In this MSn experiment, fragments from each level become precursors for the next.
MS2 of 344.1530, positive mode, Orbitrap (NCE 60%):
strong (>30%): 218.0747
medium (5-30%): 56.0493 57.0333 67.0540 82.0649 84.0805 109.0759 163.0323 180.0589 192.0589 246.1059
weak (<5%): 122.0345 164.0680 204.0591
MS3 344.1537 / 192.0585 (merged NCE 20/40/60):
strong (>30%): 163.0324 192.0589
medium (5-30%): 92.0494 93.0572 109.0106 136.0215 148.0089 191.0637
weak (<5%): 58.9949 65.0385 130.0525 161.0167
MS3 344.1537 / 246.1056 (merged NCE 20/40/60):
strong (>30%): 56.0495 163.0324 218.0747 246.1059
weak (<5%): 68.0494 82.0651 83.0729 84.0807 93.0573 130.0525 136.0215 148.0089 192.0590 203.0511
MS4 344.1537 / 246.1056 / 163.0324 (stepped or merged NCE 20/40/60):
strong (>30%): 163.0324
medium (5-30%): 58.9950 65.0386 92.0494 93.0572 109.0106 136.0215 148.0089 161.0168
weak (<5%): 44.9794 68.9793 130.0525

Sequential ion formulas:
C17H22N5OS+, minus C8H12N2O gives C9H10N3S+
C17H22N5OS+, minus C4H6N2O gives C13H16N3S+, minus C5H9N gives C8H7N2S+
{"adduct": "[M+H]+", "formula": "C17H21N5OS", "smiles": "CCc1nc(C2CCCCN2c2ncnc3sc(C)c(C)c23)no1"}
